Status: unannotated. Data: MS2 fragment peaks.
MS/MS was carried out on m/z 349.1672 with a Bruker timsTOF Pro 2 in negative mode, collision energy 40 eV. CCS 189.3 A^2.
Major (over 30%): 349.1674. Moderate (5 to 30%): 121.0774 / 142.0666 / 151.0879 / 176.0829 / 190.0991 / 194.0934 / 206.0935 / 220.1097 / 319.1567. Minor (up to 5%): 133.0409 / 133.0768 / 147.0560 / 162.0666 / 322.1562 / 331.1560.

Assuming [M-H]-, what neutral mass results? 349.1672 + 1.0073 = 350.1745 Da.
Mass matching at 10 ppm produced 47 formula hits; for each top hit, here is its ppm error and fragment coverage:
C11H24FN8O2P +0.3 ppm, 100%
C20H22N4O2 +0.6 ppm, 100%
C10H20F2N10O2 +1.7 ppm, 92%
C17H23FN4O3 -2.7 ppm, 100%
C15H23ClN8 +3.0 ppm, 87%
Parsimony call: C20H22N4O2 (+0.6 ppm, RDBE 12) beats C17H23FN4O3, which covers the fragments equally but needs more heteroatom kinds.
Annotated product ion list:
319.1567 C19H19N4O-, loss of formaldehyde (CH2O)
220.1097 C11H14N3O2-, loss of C9H7N
176.0829 C9H10N3O-, loss of C11H11NO
151.0879 C8H11N2O-, loss of C12H10N2O
121.0774 C7H9N2-, loss of C13H12N2O2
Interpreted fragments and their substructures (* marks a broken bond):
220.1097 *CN(C*)C(=O)c1c[nH]nc1C1CCOCC1
151.0879 *c1c[nH]nc1C1CCOCC1
Identified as N#CC1CN(C(=O)c2c[nH]nc2C2CCOCC2)CC1c1ccccc1 (molecular formula C20H22N4O2).
